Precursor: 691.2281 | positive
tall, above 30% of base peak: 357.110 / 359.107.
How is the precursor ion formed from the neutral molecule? [2M+Na]+
Monoisotopic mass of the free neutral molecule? 334.1197
Determine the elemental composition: C16H19ClN4O2
MS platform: Bruker timsTOF Pro 2
CE: stepped 20/40/60 eV
CCS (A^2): 262.0
